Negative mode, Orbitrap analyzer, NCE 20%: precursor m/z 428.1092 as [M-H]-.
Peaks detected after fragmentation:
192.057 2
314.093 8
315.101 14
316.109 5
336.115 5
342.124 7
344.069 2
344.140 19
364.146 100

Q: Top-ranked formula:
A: C21H20FN3O4S
Q: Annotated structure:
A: CCOc1ccc2ccccc2c1C(=O)Nc1cc2c(cc1F)N(C)S(=O)(=O)N2C
